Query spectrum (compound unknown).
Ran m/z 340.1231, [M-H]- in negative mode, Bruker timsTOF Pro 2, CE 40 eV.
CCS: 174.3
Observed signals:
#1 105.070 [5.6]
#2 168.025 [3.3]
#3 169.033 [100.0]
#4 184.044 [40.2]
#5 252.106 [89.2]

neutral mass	341.1297
precursor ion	C16H22NO5S-
fragments	252.106 C13H18NO2S-; 184.044 C8H10NO2S-; 169.033 C8H9O2S-; 168.025 C8H8O2S-; 105.070 C8H9-
formula	C16H23NO5S
rdbe	6
groups	carboxylic acid, alcohol, sulfonamide, benzene ring, piperidine
smiles	Cc1cc(S(=O)(=O)N2CCCC(C(C)O)C2)cc(C(=O)O)c1C
